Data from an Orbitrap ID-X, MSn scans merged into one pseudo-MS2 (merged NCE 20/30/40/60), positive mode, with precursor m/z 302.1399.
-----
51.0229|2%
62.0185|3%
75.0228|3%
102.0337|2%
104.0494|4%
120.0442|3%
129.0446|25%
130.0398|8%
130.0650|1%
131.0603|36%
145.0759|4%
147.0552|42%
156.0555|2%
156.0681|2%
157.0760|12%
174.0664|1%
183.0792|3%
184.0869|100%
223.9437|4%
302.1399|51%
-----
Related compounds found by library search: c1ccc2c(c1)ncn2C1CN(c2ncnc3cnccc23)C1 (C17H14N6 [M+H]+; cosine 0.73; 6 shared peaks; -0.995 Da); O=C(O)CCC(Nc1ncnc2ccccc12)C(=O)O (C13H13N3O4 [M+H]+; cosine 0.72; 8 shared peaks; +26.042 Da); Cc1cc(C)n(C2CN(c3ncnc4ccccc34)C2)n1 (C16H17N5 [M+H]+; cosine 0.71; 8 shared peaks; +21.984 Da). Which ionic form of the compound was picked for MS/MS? [M+H]+. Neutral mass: 301.1327. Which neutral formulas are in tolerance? C18H15N5 (-0.4 ppm), C15H24FNS2 (-2.6 ppm), C9H24ClN5O2S (-4.3 ppm); 16 CHNOPSFCl formulas within 5 ppm. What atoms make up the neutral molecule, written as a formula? C18H15N5. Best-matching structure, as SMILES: n1cc(N2CC(n3cnc4ccccc43)C2)nc2ccccc12.
